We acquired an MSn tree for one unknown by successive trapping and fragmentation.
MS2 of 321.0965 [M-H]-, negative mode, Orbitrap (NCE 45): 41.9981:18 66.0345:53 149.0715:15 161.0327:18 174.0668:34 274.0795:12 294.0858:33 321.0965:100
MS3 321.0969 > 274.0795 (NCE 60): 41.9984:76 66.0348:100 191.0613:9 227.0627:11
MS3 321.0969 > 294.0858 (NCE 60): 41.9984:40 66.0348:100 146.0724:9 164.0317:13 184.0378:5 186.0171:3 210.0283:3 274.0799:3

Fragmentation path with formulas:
C15H12F3N4O- -(CH2FN)-> C14H10F2N3O-
C15H12F3N4O- -(CHN)-> C14H11F3N3O-
- Proposed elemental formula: C15H13F3N4O
- Structure, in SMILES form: O=c1[nH]c(C2CC2)nc2c1CN(c1ccc(C(F)(F)F)cn1)C2
